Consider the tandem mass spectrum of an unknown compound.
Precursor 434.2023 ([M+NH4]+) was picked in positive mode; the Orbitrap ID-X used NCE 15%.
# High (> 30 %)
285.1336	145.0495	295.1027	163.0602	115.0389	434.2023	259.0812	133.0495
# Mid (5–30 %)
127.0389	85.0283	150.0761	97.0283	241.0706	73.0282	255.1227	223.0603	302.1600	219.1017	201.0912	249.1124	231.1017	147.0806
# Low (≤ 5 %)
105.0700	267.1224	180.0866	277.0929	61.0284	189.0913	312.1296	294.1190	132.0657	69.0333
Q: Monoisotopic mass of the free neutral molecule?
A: 416.1682
Q: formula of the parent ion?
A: C19H32NO10+
Q: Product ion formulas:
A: 295.1027 C11H19O9+, 285.1336 C14H21O6+, 259.0812 C11H15O7+, 163.0602 C6H11O5+, 145.0495 C6H9O4+, 133.0495 C5H9O4+, 127.0389 C6H7O3+, 115.0389 C5H7O3+
Q: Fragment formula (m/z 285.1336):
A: C14H21O6+
Q: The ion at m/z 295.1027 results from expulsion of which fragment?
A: C8H13NO
Q: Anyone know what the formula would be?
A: C19H28O10
Q: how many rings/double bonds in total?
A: 6
Q: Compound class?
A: Carbohydrates and carbohydrate conjugates
Q: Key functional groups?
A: alcohol; glycoside; benzene ring
Q: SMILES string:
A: OCC1OC(OCCc2ccccc2)C(OC2OCC(O)C(O)C2O)C(O)C1O
